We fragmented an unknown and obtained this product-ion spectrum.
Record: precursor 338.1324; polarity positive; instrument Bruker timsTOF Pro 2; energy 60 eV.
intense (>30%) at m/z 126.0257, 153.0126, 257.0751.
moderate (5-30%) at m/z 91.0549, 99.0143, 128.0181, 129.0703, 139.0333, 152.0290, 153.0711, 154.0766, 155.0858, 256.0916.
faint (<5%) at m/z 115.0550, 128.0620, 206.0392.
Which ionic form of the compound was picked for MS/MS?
[M+H]+
neutral_monoisotopic_mass:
337.1249
Precursor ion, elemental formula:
C19H20N3OS+
Fragment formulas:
257.0751 C14H13N2OS+, 256.0916 C14H14N3S+, 153.0126 C6H5N2OS+, 152.0290 C6H6N3S+, 139.0333 C6H7N2S+, 129.0703 C10H9+, 126.0257 C5H6N2S+, 91.0549 C7H7+
Interpret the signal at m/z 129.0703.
C10H9+
Precursor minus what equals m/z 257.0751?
C5H7N
List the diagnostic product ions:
91.0549 = benzyl/tropylium
Determine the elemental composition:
C19H19N3OS
How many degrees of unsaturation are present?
12
What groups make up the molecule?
amide; nitrile; benzene ring; thiazole
Which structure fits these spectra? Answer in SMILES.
s1c(NC(=O)C2(C#N)CCC2)nc2c1CC(c1ccccc1)CC2
